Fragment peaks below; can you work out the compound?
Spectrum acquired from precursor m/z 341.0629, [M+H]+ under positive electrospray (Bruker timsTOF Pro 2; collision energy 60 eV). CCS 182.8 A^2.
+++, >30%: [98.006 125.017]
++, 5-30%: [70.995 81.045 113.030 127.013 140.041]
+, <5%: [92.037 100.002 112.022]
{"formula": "C14H16N2O4S2", "smiles": "COc1ccc(S(=O)(=O)Nc2ccc(SC)nc2)cc1OC"}
